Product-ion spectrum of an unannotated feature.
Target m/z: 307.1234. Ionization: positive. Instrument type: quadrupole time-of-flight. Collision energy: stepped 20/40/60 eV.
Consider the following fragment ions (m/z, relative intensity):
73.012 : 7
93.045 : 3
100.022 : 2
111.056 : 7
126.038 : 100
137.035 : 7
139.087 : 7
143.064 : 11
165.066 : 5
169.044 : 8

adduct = [M+H]+
precursor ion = C14H19N4O2S+
fragments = 169.044 C7H9N2OS+; 165.066 C8H9N2O2+; 143.064 C6H11N2S+; 139.087 C7H11N2O+; 137.035 C6H5N2O2+; 126.038 C6H8NS+; 111.056 C5H7N2O+; 93.045 C5H5N2+
formula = C14H18N4O2S
groups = urea; pyridine; thiazole
smiles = CCOc1ncccc1NC(=O)NC(C)c1nc(C)cs1
